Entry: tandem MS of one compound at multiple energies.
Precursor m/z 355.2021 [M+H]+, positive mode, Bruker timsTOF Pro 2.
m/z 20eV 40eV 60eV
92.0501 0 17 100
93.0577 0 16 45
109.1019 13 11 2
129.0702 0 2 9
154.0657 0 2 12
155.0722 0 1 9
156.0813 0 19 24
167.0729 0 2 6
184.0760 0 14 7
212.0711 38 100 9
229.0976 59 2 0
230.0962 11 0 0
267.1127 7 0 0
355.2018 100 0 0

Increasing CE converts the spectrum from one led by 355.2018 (C21H27N2O3+) to one led by 92.0501 (C6H6N+).
What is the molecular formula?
C21H26N2O3
What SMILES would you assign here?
CC(C)C1CC(NC(=O)c2cccc(OCc3cccnc3)c2)CCO1
